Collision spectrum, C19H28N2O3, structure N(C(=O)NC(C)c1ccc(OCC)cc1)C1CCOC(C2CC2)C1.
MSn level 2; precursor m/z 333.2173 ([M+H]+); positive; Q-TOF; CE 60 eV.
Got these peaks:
Mass:
77.0398 79.0552 81.0710 91.0550 93.0704 103.0553 121.0656 149.0974
I(rel):
29 5 2 30 19 40 100 4
assignment:
[C6H5+] [C6H7+] [C6H9+] [C7H7+] [C7H9+] [C8H7+] [C8H9O+] [C10H13O+]
CCS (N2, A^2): 185.4
